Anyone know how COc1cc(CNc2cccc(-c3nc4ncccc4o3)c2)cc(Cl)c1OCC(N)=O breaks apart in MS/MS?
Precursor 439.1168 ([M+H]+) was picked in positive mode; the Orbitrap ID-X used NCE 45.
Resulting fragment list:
211.0739;100|225.0895;87|171.0205;63|394.0947;58|212.0818;15|382.0946;8|224.0816;8|222.0661;6|198.0786;5|170.0367;5|228.0418;4
